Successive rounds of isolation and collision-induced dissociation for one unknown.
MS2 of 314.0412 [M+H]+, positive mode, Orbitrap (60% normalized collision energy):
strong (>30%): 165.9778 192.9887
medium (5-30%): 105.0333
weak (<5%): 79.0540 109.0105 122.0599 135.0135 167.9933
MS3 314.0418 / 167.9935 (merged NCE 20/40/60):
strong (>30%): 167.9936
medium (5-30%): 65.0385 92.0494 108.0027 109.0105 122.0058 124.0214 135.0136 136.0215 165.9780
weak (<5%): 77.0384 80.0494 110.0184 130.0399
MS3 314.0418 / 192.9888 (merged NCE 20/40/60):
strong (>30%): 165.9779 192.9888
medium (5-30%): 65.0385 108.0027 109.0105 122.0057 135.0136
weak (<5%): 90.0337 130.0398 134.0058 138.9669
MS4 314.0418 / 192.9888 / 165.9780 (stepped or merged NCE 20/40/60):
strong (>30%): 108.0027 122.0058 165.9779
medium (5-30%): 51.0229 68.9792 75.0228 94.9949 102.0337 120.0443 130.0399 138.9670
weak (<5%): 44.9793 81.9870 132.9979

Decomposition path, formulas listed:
C15H12N3OS2+, minus C7H7NO gives C8H5N2S2+, minus CHN gives C7H4NS2+
{"formula": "C15H11N3OS2", "smiles": "O=C(NC(=S)Nc1nc2ccccc2s1)c1ccccc1"}
